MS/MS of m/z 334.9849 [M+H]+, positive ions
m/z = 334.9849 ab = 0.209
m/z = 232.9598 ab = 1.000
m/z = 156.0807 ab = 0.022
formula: C14H11BrN2OS
fragments: 232.9598 C11H6BrO+
rdbe: 10
smiles: O=C(NC1=NCCS1)c1cccc2c(Br)cccc12
instrument: Orbitrap ID-X
collision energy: NCE 20
